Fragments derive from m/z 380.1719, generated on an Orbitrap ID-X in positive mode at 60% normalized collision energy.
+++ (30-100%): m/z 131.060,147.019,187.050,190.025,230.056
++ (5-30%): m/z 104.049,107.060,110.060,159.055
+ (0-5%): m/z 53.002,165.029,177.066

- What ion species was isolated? [M+H]+
- Neutral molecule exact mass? 379.1644
- Suggest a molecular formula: C20H21N5O3
- Which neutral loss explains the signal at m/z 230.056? C9H14N2
- Which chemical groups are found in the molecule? amide, pyridine, pyrimidine
- SMILES: CC(C)N(Cc1ccccn1)C(=O)c1cnc2c(c1)c(=O)[nH]c(=O)n2C1CC1
